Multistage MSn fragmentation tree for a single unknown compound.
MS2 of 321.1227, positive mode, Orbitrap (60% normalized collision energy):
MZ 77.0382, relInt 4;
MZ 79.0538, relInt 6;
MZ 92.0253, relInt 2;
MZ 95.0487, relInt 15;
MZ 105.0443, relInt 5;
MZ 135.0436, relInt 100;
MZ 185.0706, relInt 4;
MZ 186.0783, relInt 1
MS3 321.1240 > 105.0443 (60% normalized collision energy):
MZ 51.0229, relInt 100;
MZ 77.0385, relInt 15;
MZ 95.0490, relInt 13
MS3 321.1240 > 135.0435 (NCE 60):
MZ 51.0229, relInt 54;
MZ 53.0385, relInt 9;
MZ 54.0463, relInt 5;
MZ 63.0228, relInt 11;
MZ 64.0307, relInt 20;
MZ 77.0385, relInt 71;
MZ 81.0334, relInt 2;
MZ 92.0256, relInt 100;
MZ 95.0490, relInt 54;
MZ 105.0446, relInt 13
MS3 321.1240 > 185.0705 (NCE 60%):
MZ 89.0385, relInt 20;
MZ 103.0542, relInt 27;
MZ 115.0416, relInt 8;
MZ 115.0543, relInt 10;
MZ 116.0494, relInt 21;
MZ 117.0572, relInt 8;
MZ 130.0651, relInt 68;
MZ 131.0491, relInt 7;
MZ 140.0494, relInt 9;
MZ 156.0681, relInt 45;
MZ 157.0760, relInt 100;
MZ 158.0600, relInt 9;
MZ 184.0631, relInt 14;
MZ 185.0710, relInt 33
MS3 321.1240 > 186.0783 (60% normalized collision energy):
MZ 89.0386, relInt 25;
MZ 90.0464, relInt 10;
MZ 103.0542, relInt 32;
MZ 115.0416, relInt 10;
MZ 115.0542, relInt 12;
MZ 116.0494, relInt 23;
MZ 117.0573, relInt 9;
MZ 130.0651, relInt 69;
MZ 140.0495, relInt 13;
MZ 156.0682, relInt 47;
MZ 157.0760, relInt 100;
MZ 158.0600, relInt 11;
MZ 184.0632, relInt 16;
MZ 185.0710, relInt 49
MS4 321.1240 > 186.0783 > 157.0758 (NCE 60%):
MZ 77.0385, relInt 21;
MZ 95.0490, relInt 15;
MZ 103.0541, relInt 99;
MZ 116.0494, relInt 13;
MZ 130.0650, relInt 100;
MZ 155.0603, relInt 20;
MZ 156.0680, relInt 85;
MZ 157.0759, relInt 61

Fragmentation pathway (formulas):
C19H17N2O3+ -(C11H10N2O)-> C8H7O2+
C19H17N2O3+ -(C8H8O2)-> C11H9N2O+
C19H17N2O3+ -(C8H7O2)-> C11H10N2O+ -(CHO)-> C10H9N2+
Question: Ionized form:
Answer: [M+H]+
Question: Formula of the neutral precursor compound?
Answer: C19H16N2O3
Question: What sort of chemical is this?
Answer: Isoquinolones and derivatives
Question: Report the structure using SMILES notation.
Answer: COc1ccccc1C(=O)N1CCn2c1cc1ccccc1c2=O
